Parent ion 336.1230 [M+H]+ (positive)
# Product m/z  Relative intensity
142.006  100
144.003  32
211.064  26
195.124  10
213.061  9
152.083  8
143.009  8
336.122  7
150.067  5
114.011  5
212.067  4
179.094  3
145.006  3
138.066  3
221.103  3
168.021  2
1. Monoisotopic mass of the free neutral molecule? 335.1149
2. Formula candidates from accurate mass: C7H20Cl2FN9O (+1.6 ppm), C15H18ClN5O2 (+2.4 ppm), C8H14F5N7O2 (+8.4 ppm); 68 CHNOPSFCl formulas within 10 ppm
3. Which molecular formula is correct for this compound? C15H18ClN5O2
4. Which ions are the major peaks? 211.064 C10H12ClN2O+; 195.124 C9H15N4O+; 152.083 C7H10N3O+; 150.067 C7H8N3O+; 142.006 C6H5ClNO+; 114.011 C5H5ClN+
5. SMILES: N1(C(=O)c2cc(Cl)cn2C)CCN(c2cc(OC)ncn2)CC1
6. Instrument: Bruker timsTOF Pro 2
7. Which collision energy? 40 eV
8. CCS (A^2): 183.9
